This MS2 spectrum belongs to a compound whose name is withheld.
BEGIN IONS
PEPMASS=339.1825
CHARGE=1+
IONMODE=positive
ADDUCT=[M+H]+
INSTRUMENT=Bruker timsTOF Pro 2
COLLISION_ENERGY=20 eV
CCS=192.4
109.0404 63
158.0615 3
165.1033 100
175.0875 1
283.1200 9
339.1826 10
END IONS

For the [M+H]+ case the neutral comes to 339.1825 - 1.0073 = 338.1752 Da.
Of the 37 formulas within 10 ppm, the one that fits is C19H22N4O2 (+2.8 ppm, RDBE 11).
Consistent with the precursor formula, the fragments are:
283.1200 C15H15N4O2+, loss of butene (C4H8)
165.1033 C9H13N2O+, loss of C10H10N2O
109.0404 C5H5N2O+, loss of C14H18N2O
Structural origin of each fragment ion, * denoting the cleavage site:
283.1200 *n1ncc(C(=O)NCc2ncc(-c3ccccc3)o2)c1C
165.1033 *C(=O)c1cnn(C(C)(C)C)c1C
109.0404 *C(=O)c1cnn(*)c1C
Conclusion: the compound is c1cccc(-c2cnc(CNC(=O)c3cnn(C(C)(C)C)c3C)o2)c1, formula C19H22N4O2.
